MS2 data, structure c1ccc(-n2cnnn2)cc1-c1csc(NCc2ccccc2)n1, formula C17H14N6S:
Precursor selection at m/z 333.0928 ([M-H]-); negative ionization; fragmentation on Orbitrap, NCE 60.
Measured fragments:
142.0402 100
172.0092 31
213.0230 14
173.0169 13
167.0353 12
70.9829 8
214.0306 4
186.0117 2
141.0449 2
